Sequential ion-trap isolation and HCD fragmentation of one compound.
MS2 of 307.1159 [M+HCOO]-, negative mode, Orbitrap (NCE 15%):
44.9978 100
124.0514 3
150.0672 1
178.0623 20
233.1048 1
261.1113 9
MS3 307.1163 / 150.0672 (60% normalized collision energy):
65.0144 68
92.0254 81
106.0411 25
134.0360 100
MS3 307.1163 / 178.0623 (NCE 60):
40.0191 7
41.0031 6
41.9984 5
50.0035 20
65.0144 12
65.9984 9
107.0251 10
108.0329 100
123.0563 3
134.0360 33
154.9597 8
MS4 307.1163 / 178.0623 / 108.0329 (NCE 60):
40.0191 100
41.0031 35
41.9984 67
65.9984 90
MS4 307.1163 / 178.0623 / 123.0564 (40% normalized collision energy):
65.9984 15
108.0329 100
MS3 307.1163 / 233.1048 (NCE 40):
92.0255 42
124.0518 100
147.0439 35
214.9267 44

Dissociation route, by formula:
C12H15N6O4-, minus C5H7N3O3 gives C7H8N3O-
C12H15N6O4-, minus C4H7N3O2 gives C8H8N3O2-, minus C3H4NO gives C5H4N2O-
C12H15N6O4-, minus C4H7N3O2 gives C8H8N3O2-, minus C2HNO gives C6H7N2O-
Formula: C11H14N6O2
Smiles: COc1ccnc(N2CC(O)(c3cnnn3C)C2)n1
